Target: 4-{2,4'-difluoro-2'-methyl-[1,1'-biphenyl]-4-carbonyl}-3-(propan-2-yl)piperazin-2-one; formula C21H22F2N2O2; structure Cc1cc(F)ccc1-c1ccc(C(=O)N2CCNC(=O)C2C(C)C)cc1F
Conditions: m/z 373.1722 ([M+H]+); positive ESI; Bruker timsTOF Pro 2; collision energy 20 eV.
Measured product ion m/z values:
mz: 231.062 | h: 10 | ann: C14H9F2O+
mz: 274.104 | h: 81 | ann: C16H14F2NO+
mz: 345.178 | h: 100 | ann: C20H23F2N2O+
mz: 373.173 | h: 29 | ann: C21H23F2N2O2+
Ion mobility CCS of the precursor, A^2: 192.0
